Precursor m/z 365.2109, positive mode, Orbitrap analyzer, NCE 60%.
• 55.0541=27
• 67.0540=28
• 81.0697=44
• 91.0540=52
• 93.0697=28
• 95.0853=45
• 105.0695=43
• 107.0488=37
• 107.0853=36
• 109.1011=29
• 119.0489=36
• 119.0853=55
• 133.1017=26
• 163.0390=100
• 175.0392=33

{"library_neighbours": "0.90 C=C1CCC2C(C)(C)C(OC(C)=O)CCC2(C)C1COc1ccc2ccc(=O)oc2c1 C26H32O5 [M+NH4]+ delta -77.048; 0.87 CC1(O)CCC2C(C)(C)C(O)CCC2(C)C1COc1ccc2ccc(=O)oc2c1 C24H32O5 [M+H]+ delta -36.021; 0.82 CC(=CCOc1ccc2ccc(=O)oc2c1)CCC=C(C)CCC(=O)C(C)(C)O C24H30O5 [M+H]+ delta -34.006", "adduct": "[M+H-H2O]+", "formula": "C24H30O4", "fragments": "163.0390 C9H7O3+; 119.0853 C9H11+; 95.0853 C7H11+; 91.0540 C7H7+; 81.0697 C6H9+", "class": "Coumarins and derivatives", "name": "Gummosin", "smiles": "C=C1CCC2C(C)(C)C(O)CCC2(C)C1COc1ccc2ccc(=O)oc2c1", "main_family": "Apiaceae"}
